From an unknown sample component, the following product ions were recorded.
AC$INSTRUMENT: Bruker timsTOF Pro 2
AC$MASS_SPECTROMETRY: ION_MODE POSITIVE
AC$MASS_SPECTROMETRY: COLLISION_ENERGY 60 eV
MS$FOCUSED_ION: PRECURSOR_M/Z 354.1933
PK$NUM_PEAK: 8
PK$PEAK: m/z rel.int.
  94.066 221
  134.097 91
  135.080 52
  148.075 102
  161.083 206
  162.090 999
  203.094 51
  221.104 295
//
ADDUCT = [M+H]+
FORMULA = C19H23N5O2
SMILES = Cc1ccc(C(C)(C)OC(=O)CCc2c(C)nc3ncnn3c2C)cn1
